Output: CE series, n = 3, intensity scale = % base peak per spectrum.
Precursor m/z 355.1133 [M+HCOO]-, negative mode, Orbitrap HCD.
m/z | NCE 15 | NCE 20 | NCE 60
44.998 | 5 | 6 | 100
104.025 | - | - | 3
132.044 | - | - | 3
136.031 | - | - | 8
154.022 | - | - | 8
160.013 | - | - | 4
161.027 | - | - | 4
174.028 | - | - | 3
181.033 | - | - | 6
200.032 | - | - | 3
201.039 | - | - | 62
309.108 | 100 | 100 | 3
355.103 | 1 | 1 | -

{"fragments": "309.108 C13H12F3N6-; 201.039 C7H4F3N4-", "formula": "C13H13F3N6", "smiles": "Cn1cc(CCNc2nccn3nc(C(F)(F)F)cc23)cn1"}
